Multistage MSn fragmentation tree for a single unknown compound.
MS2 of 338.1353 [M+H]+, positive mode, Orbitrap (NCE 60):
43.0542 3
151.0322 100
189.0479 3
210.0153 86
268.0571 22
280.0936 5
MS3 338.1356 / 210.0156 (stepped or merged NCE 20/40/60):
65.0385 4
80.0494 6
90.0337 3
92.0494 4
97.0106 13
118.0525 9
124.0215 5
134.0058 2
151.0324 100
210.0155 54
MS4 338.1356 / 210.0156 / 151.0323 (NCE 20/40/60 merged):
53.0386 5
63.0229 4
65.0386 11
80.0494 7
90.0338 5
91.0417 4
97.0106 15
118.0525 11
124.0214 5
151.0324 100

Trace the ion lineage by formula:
C16H24N3OS2+, minus C8H16O gives C8H8N3S2+, minus CHNS gives C7H7N2S+
Formula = C16H23N3OS2
Smiles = CC(C)CCSc1nc(N)c2c3c(sc2n1)COC(C)(C)C3
